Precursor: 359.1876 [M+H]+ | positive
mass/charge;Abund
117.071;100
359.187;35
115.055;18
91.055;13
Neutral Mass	358.1794
Formula	C22H22N4O
Precursor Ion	C22H23N4O+
Fragments	117.071 C9H9+, 115.055 C9H7+, 91.055 C7H7+
Groups	benzene ring, pyrimidine
Smiles	C=Cc1ccc(Cn2c(=O)n3nc(CCCC)nc3c3ccccc32)cc1
Instrument	Bruker timsTOF Pro 2
Collision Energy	20/40/60 eV combined
Ccs	194.1
